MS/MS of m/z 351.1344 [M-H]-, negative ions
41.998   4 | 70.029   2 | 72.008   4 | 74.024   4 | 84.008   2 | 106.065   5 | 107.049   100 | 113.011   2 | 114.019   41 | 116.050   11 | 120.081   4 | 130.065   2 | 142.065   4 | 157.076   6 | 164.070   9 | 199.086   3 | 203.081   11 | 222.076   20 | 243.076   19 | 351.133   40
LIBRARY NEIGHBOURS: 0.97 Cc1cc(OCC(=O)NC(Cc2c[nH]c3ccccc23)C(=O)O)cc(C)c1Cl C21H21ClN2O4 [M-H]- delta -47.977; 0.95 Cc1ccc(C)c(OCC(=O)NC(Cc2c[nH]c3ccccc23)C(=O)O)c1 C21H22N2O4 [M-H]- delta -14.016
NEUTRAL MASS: 352.1423
FORMULA: C20H20N2O4
FRAGMENTS: 243.076 C13H11N2O3-, 222.076 C11H12NO4-, 203.081 C11H11N2O2-, 114.019 C4H4NO3-, 107.049 C7H7O-
RDBE: 12
CLASS: Carboxylic acids and derivatives / Amino acids, peptides, and analogues
SMILES: c1cccc(C)c1OCC(=O)NC(Cc1c[nH]c2ccccc12)C(=O)O
INSTRUMENT: Orbitrap ID-X
COLLISION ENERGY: stepped or merged NCE 20/30/60
